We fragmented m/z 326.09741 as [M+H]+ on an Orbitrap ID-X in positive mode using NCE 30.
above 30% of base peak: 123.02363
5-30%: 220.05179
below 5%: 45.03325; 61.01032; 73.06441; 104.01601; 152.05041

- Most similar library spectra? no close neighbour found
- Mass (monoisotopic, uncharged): 325.0896
- Best-fit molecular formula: C14H16FN3O3S
- Best-matching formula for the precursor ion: C14H17FN3O3S+
- Give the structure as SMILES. CCOCCSc1nnc(CNC(=O)c2ccc(F)cc2)o1
